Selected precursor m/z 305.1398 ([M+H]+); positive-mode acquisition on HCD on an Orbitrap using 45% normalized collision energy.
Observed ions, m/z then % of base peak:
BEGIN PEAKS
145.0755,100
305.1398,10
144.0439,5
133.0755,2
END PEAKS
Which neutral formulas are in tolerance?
C18H16N4O (+0.4 ppm), C10H18ClFN8 (-0.6 ppm), C18H24S2 (+1.9 ppm), C8H22FN4O5P (+4.4 ppm); 18 CHNOPSFCl formulas within 5 ppm
Anyone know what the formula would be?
C18H16N4O
Major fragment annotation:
145.0755 C9H9N2+; 144.0439 C9H6NO+
Which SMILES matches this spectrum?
Cn1cnc2cc(CNC(=O)c3ccc4cc[nH]c4c3)ccc21
Compound:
N-[(1-METHYL-1H-1,3-BENZODIAZOL-5-YL)METHYL]-1H-INDOLE-6-CARBOXAMIDE
